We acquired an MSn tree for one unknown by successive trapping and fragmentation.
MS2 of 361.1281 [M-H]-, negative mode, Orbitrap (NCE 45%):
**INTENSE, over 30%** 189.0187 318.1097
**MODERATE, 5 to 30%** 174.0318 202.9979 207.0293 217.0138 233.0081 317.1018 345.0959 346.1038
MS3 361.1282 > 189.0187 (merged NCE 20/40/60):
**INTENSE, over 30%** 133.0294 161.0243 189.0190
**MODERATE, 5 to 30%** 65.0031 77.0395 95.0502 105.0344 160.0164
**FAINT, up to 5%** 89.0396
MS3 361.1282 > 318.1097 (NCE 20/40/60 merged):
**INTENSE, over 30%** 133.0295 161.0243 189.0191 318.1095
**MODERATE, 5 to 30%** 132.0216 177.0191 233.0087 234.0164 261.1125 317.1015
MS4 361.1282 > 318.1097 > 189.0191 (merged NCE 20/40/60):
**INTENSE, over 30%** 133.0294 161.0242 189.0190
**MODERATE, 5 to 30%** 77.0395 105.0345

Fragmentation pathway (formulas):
C19H21O7- -(C9H16O3)-> C10H5O4-
C19H21O7- -(C2H3O)-> C17H18O6- -(C7H13O2)-> C10H5O4-
FORMULA: C19H22O7
SMILES: CCCCCCOC(=O)c1cc(=O)c(O)c2c(O)c(O)c(OC)cc2c1
NAME: CU-CPT22
